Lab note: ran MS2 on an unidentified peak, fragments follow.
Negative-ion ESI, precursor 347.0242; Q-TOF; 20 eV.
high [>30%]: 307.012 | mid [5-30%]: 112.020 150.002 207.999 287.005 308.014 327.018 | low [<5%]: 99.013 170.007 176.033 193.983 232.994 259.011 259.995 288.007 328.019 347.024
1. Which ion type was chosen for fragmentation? [M-H]-
2. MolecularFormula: C14H12ClF3N2OS
3. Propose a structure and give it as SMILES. O=C(CCC(F)(F)F)NCc1cnc(-c2ccc(Cl)cc2)s1
4. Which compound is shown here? N-{[2-(4-chlorophenyl)-1,3-thiazol-5-yl]methyl}-4,4,4-trifluorobutanamide
